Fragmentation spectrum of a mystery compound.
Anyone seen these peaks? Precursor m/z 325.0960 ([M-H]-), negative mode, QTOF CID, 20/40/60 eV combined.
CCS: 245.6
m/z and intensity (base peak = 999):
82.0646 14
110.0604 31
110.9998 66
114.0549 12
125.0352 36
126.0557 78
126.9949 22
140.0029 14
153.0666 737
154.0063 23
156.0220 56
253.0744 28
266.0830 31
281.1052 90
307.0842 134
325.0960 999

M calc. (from [M-H]-): 325.0960 + 1.0073 = 326.1033 Da
Of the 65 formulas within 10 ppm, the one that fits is C15H19ClN2O4 (-0.2 ppm, RDBE 7).
Given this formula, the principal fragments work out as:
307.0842 C15H16ClN2O3-, loss of water (H2O)
281.1052 C14H18ClN2O2-, loss of carbon dioxide (CO2)
156.0220 C7H7ClNO-, loss of C8H11NO3
153.0666 C7H9N2O2-, loss of C8H9ClO2
126.0557 C6H8NO2-, loss of C9H10ClNO2
125.0352 C5H5N2O2-, loss of C10H13ClO2
110.9998 C6H4Cl-, loss of C9H14N2O4
Fragment-to-structure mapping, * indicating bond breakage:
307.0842 *C(=O)C1CCCN1CC(=O)NCc1cc(Cl)ccc1OC
281.1052 *C1CCCN1CC(=O)NCc1cc(Cl)ccc1OC
156.0220 *NCc1cc(Cl)ccc1O*
153.0666 *NC(=O)CN1CCCC1C(*)=O
Assigned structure C(NC(=O)CN1CCCC1C(=O)O)c1cc(Cl)ccc1OC; molecular formula C15H19ClN2O4.
Remember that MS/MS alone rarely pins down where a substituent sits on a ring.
